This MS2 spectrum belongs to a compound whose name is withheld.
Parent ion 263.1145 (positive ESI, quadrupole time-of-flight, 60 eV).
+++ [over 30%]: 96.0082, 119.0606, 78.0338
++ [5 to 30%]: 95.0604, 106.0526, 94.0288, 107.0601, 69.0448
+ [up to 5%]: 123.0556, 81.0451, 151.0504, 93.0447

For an [M+H]+ ion, the uncharged species has mass 263.1145 - 1.0073 = 262.1072 Da.
A 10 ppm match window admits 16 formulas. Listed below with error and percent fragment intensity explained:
C9H15FN4O4 -1.9 ppm, 74%
C12H14N4O3 +2.4 ppm, 100%
C10H19N2O4P -3.9 ppm, 74%
C7H15ClN8O +5.7 ppm, 75%
Best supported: C12H14N4O3, mass error +2.4 ppm, RDBE 8.
Explained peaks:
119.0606 C7H7N2+, loss of C5H8N2O3
106.0526 C6H6N2+, loss of C6H9N2O3
96.0082 C4H2NO2+, loss of C8H13N3O
95.0604 C5H7N2+, loss of C7H8N2O3
78.0338 C5H4N+, loss of C7H11N3O3
Output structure COC1CC(c2ncc[nH]2)N(C(=O)c2ccon2)C1, formula C12H14N4O3.
